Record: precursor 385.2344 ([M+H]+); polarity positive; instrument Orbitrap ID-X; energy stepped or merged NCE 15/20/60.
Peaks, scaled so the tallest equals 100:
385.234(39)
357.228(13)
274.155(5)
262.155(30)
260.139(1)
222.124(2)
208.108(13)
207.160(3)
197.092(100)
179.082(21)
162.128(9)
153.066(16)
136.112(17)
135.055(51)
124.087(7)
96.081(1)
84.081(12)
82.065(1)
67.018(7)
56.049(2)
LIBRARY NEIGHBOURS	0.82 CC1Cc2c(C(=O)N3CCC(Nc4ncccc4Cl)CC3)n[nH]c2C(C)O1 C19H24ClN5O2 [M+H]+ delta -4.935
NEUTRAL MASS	384.2274
FORMULA	C20H28N6O2
FRAGMENTS	262.155 C14H20N3O2+; 208.108 C10H14N3O2+; 179.082 C9H11N2O2+; 153.066 C7H9N2O2+; 135.055 C7H7N2O+; 124.087 C6H10N3+; 84.081 C5H10N+; 67.018 C4H3O+
SMILES	CC1Cc2c(C(=O)N3CCC(n4nnc5c4CCCC5)CC3)n[nH]c2C(C)O1
